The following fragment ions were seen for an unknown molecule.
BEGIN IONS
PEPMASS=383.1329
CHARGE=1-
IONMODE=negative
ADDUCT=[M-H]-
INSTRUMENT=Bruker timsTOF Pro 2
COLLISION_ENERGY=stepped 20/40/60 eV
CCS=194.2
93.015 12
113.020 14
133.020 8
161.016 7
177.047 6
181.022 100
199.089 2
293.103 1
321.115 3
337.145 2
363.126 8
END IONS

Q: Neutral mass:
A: 384.1398
Q: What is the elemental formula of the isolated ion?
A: C20H17F2N4O2-
Q: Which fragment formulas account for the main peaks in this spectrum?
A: 363.126 C20H16FN4O2-; 181.022 C8H3F2N2O-; 113.020 C6H3F2-
Q: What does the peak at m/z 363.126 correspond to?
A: C20H16FN4O2-
Q: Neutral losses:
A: FH (hydrogen fluoride) to 363.126
Q: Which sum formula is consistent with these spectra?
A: C20H18F2N4O2
Q: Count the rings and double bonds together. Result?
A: 13
Q: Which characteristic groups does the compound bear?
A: amide; tertiary amine; benzene ring; aryl fluoride
Q: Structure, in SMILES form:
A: N(C(C)=O)c1cccc2c1CCN(Cc1noc(-c3ccc(F)cc3F)n1)C2
Q: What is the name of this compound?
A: N-(2-{[5-(2,4-difluorophenyl)-1,2,4-oxadiazol-3-yl]methyl}-1,2,3,4-tetrahydroisoquinolin-5-yl)acetamide
